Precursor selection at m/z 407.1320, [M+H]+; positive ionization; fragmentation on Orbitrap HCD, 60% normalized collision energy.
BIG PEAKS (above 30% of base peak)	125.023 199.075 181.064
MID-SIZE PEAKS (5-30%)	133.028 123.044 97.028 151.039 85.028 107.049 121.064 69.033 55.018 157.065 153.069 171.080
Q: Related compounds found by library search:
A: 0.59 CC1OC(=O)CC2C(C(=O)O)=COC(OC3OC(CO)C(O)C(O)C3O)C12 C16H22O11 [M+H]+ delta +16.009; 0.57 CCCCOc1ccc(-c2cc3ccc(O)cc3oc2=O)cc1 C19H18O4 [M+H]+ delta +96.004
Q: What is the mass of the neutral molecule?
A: 406.1264
Q: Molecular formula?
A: C20H22O9
Q: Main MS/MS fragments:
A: 199.075 C13H11O2+, 181.064 C13H9O+, 133.028 C8H5O2+, 125.023 C6H5O3+, 123.044 C7H7O2+
Q: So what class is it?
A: Stilbenes / Stilbene glycosides
Q: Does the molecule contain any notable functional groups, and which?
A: phenol; alcohol; glycoside; benzene ring
Q: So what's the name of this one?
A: tetrahydroxyl diphenylethylene-2-o-glucoside
Q: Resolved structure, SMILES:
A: OC1C(CO)OC(Oc2c(O)cc(O)cc2C=Cc2ccc(O)cc2)C(O)C1O
